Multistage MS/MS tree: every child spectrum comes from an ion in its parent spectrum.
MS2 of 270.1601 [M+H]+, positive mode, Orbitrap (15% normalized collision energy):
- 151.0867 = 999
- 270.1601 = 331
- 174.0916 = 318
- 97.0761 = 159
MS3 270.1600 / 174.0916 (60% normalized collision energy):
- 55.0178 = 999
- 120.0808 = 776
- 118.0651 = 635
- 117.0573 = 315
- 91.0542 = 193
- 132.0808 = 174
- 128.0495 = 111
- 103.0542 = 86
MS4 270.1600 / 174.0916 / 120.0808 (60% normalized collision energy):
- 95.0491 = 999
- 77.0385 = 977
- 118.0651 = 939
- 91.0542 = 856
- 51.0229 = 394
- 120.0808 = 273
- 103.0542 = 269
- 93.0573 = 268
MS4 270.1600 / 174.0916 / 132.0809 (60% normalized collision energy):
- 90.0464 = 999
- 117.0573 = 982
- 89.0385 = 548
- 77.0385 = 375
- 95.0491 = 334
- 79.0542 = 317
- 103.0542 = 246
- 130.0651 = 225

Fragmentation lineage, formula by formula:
C16H20N3O+, minus C5H8N2 gives C11H12NO+, minus C3H2O gives C8H10N+
C16H20N3O+, minus C5H8N2 gives C11H12NO+, minus C2H2O gives C9H10N+
Determine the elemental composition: C16H19N3O. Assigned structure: Cc1cc(C)n(CCC(=O)N2CCc3ccccc32)n1.
